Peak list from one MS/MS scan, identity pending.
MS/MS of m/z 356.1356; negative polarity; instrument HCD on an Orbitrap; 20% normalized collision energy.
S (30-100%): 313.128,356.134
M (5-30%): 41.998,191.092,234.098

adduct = [M-H]-
neutral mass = 357.1437
precursor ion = C17H18N5O4-
formula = C17H19N5O4
smiles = CC1=C(C(N)=O)C(c2ccc3c(c2)OCO3)n2nc(CCCO)nc2N1
